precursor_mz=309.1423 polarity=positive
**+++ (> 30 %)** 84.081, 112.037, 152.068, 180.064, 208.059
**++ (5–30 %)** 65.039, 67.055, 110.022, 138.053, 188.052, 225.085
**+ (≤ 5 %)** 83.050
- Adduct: [M+H]+
- Write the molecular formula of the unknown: C13H19F3N2O3
- Which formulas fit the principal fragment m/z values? 208.059 C8H9F3NO2+; 180.064 C7H9F3NO+; 152.068 C6H9F3N+
- What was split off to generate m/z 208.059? C5H11NO
- Identify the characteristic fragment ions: 84.081 = tetrahydropyridinium (piperidine type)
- Double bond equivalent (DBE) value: 4
- Functional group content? amide, lactam, alcohol, trifluoromethyl
- Output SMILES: CC1(O)CC(NC(=O)C2CCCN(CC(F)(F)F)C2=O)C1
- Instrument: Bruker timsTOF Pro 2
- Energy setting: 40 eV
- CCS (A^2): 165.6
